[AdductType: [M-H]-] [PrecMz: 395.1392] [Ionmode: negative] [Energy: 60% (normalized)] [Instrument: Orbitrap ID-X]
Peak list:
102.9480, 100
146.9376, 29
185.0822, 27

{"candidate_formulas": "C20H21ClN6O (-0.2 ppm), C19H21N6O2P (+0.3 ppm), C14H25FN4O6S (-3.6 ppm), C18H25N2O6P (+3.7 ppm), C20H23F3N2OS (-4.7 ppm); 69 CHNOPSFCl formulas within 5 ppm", "formula": "C20H21ClN6O", "rdbe": "13", "smiles": "O=C(NCCn1nc(-c2cnccn2)cc1C1CC1)NCc1ccc(Cl)cc1"}
